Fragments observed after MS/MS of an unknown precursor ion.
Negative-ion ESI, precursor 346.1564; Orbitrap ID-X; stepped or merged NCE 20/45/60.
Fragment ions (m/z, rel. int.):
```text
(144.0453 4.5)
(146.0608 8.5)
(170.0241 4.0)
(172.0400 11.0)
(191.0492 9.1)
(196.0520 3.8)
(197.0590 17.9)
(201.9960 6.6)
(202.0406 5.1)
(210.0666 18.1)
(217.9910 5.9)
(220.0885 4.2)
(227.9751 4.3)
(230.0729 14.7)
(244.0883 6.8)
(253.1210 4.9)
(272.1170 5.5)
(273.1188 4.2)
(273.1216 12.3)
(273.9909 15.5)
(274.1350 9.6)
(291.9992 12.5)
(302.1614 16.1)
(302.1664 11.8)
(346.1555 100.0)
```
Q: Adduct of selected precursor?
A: [M-H]-
Q: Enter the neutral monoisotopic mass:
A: 347.1645
Q: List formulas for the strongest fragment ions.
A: 302.1664 C17H21FN3O-, 210.0666 C12H8N3O-, 197.0590 C11H7N3O-
Q: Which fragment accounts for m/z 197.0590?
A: C11H7N3O-
Q: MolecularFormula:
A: C18H22FN3O3
Q: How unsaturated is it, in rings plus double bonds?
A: 9
Q: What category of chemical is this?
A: Quinolines and derivatives / Quinoline carboxylic acids
Q: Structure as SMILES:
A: c1(=O)c(C(=O)O)cn(CC)c2cc(NC3CCCCC3)c(F)c(N)c12
